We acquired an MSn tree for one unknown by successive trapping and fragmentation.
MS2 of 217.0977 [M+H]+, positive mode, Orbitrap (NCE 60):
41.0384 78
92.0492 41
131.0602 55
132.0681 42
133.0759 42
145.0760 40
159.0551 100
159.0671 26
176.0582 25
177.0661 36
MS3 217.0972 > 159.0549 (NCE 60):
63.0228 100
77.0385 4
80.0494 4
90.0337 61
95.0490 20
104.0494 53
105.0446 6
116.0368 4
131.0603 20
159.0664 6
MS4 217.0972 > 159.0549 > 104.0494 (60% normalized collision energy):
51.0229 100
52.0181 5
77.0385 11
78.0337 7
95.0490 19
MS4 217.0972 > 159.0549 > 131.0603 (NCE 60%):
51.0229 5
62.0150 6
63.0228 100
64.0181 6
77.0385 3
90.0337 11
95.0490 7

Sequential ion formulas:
C12H13N2O2+ -(C3H6O)-> C9H7N2O+ -(C2HNO)-> C7H6N+
C12H13N2O2+ -(C3H6O)-> C9H7N2O+ -(CO)-> C8H7N2+
Elemental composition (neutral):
C12H12N2O2
Identify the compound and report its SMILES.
c1c(C(=O)O)ccc2c1nc(C)n2C1CC1
